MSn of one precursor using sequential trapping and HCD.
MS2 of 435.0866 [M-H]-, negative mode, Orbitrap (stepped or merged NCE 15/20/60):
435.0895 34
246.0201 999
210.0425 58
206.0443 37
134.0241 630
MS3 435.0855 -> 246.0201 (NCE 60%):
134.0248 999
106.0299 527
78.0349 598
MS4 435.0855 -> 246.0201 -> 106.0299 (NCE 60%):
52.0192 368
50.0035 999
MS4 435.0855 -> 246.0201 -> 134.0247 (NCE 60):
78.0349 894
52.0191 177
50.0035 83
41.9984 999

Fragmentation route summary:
C22H16ClN4O4- -(C7H12ClN3O)-> C15H4NO3- -(C9O2)-> C6H4NO-
C22H16ClN4O4- -(C7H12ClN3O)-> C15H4NO3- -(C8O)-> C7H4NO2-
Assigned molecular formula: C22H17ClN4O4
Can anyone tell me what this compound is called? 2-CHLORO-N-(4-{[5-(4-METHOXYPHENYL)-1,3,4-OXADIAZOL-2-YL]METHOXY}PHENYL)PYRIDINE-3-CARBOXAMIDE
What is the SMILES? N(C(=O)c1cccnc1Cl)c1ccc(OCc2nnc(-c3ccc(OC)cc3)o2)cc1
